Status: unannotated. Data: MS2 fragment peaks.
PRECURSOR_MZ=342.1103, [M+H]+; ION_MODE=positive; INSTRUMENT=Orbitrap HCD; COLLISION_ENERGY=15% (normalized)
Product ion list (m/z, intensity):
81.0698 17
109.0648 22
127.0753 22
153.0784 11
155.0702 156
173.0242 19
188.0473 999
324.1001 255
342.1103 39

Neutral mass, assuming [M+H]+: 342.1103 - 1.0073 = 341.1030 Da.
40 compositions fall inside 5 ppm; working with C16H20ClNO5 (+0.1 ppm; RDBE 7).
Product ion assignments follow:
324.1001 C16H19ClNO4+, loss of water (H2O)
188.0473 C8H11ClNO2+, loss of C8H10O3
155.0702 C8H11O3+, loss of C8H10ClNO2
Observed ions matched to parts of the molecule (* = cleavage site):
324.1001 *C(=O)C1CCCCC1C(=O)Nc1cc(OC)c(Cl)cc1OC
188.0473 *Nc1cc(OC)c(Cl)cc1OC
155.0702 *C(=O)C1CCCCC1C(=O)O
The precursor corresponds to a C16H20ClNO5 species with structure COc1cc(NC(=O)C2CCCCC2C(=O)O)c(OC)cc1Cl.
Note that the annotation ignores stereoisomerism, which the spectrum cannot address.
